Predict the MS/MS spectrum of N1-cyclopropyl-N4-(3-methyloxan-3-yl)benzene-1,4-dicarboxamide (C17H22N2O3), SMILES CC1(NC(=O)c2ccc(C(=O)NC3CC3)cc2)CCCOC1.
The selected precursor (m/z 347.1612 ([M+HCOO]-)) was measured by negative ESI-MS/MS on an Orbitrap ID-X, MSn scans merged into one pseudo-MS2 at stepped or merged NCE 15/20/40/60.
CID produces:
strong (>30%): 44.9977 301.1557
medium (5-30%): 160.0767 218.1185
